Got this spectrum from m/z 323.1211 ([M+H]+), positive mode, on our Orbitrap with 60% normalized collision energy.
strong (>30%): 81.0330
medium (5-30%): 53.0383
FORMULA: C19H18N2OS
SMILES: S=c1nc(-c2ccccc2)n(Cc2ccco2)c2c1CCCC2
